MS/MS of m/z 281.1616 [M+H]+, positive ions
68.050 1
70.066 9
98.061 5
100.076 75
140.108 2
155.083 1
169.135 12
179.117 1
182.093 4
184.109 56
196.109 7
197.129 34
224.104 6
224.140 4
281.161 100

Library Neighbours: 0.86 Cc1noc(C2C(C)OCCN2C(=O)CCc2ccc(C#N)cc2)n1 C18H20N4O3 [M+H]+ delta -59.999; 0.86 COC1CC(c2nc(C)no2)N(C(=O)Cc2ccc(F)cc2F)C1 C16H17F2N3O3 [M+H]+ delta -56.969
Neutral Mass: 280.1535
Candidate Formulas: C13H20N4O3 (+2.8 ppm), C11H25N2O4P (-3.1 ppm), C8H21ClN8O (+5.8 ppm), C13H20F4N2 (-6.9 ppm); 12 CHNOPSFCl formulas within 10 ppm
Formula: C13H20N4O3
Fragments: 197.129 C10H17N2O2+, 184.109 C8H14N3O2+, 169.135 C9H17N2O+, 100.076 C5H10NO+, 70.066 C4H8N+
Smiles: COC1CC(c2nc(C)no2)N(C(=O)CNC2CC2)C1
Instrument: Bruker timsTOF Pro 2
Collision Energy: 20 eV
Ccs: 169.0
